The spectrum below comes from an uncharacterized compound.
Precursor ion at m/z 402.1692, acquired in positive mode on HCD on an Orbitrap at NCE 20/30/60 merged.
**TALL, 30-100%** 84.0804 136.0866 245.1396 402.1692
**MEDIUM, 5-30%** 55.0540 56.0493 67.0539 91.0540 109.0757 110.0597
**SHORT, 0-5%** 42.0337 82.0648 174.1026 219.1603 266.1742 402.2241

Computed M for [M+H]+: 402.1692 - 1.0073 = 401.1619
5 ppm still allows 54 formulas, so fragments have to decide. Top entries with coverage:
C20H24ClN5O2 +0.2 ppm, 100%
C17H27N3O6S -0.3 ppm, 100%
C19H24N5O3P +0.6 ppm, 100%
C15H21F2N7O4 -1.0 ppm, 100%
NOTE: C20H24ClN5O2 and C17H27N3O6S tie on coverage -> reporting C20H24ClN5O2 (+0.2 ppm, RDBE 11)
Key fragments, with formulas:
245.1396 C13H17N4O+, loss of C7H8ClNO
136.0866 C7H10N3+, loss of C13H15ClN2O2
109.0757 C6H9N2+, loss of C14H16ClN3O2
84.0804 C5H10N+, loss of C15H15ClN4O2; tetrahydropyridinium (piperidine type)
56.0493 C3H6N+, loss of C17H19ClN4O2
Matched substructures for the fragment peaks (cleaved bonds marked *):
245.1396 *C(=O)N1CCC(N(c2ccncn2)C2CC2)CC1
136.0866 *N(c1ccncn1)C1CC1
84.0804 *C1CCN(*)CC1
56.0493 *N(*)C1CC1
The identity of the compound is COc1ccc(Cl)cc1NC(=O)N1CCC(N(c2ccncn2)C2CC2)CC1, formula C20H24ClN5O2.
